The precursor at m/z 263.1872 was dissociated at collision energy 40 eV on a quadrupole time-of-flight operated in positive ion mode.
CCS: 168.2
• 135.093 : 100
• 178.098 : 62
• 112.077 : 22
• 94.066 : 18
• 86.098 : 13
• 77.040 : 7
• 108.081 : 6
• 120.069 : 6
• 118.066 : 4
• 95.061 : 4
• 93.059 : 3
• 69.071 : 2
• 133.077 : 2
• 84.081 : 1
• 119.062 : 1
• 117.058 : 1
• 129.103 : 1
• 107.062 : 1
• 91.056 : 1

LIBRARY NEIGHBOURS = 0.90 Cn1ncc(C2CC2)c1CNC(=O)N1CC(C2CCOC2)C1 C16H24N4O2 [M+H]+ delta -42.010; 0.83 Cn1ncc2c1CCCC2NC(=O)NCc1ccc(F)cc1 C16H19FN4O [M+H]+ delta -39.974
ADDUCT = [M+H]+
FORMULA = C14H22N4O
SMILES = Cc1n[nH]c2c1CC(NC(=O)N1CCCCC1)CC2
